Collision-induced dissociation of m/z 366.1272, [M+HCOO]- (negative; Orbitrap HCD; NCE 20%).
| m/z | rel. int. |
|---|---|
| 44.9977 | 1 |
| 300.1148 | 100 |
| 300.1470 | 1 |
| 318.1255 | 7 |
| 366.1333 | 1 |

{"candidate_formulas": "C16H17F2N3O2 (+0.4 ppm), C17H21FNO2P (-1.2 ppm), C11H20F5N3S (-2.5 ppm), C12H24N3O3PS (+4.4 ppm); 22 CHNOPSFCl formulas within 5 ppm", "formula": "C16H17F2N3O2", "groups": "amide, benzene ring, pyrazole, aryl fluoride", "smiles": "Cn1cc(NC(=O)C2(c3ccc(F)cc3F)CCOCC2)cn1", "name": "4-(2,4-difluorophenyl)-N-(1-methyl-1H-pyrazol-4-yl)oxane-4-carboxamide"}
